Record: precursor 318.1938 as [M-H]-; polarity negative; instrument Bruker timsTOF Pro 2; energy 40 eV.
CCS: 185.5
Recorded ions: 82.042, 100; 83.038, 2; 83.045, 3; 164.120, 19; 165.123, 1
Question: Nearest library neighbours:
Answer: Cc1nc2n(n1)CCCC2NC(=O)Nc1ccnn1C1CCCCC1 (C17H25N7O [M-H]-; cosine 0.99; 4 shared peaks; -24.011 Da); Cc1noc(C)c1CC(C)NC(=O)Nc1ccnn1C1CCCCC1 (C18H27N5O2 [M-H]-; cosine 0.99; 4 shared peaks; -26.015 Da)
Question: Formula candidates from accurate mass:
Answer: C16H25N5O2 (+0.8 ppm), C13H26FN5O3 (-2.8 ppm), C14H24F3N5 (+8.4 ppm); 11 CHNOPSFCl formulas within 10 ppm
Question: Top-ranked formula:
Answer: C16H25N5O2
Question: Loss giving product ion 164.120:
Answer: C7H10N2O2
Question: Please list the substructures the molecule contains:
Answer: lactam; urea; pyrazole
Question: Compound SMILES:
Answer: CN1CC(NC(=O)Nc2ccnn2C2CCCCC2)CCC1=O
